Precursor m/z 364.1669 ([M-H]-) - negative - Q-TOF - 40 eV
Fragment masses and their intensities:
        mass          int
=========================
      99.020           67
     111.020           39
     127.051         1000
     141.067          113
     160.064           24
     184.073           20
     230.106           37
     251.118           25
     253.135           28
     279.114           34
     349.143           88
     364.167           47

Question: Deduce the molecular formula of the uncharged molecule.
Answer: C21H23N3O3
Question: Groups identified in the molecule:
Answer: amide; imide; urea; benzene ring
Question: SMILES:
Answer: CC1(C)NC(=O)N(CC(=O)NC(Cc2ccccc2)c2ccccc2)C1=O
Question: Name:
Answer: 2-(4,4-dimethyl-2,5-dioxoimidazolidin-1-yl)-N-(1,2-diphenylethyl)acetamide
